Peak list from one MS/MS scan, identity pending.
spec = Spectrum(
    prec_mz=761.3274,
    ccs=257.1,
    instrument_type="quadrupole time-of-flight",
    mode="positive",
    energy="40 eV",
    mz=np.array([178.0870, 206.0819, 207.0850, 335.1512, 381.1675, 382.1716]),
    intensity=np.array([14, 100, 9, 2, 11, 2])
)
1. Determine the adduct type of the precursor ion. [2M+H]+
2. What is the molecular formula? C19H20N6O3
3. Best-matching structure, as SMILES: Cc1nnnn1-c1cccc(NC(=O)c2ccccc2OCC(=O)N(C)C)c1
4. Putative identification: 2-[(dimethylcarbamoyl)methoxy]-N-[3-(5-methyl-1H-1,2,3,4-tetrazol-1-yl)phenyl]benzamide
